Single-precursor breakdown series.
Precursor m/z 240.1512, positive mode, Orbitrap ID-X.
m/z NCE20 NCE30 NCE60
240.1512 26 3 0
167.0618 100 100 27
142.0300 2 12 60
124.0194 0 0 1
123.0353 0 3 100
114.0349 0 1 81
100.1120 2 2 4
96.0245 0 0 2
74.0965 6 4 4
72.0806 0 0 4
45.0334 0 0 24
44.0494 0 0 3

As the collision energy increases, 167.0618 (C8H8FN2O+) gives way to 123.0353 (C6H4FN2+) as the dominant ion.
Question: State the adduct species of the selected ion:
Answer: [M+H]+
Question: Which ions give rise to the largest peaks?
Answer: 167.0618 C8H8FN2O+; 123.0353 C6H4FN2+
Question: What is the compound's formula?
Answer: C12H18FN3O
Question: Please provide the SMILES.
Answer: CCN(CC)CCNC(=O)c1ccc(F)cn1
Question: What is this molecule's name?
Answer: Melanin probe-1
